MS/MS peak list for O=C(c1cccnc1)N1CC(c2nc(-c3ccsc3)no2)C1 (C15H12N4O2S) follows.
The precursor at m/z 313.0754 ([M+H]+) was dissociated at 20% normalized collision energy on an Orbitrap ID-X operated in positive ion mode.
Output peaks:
Peak	m/z	Rel. Int.
1	135.0551	100
2	313.0753	34
3	124.0391	8
4	189.0658	6
5	55.0177	4
6	179.0274	4
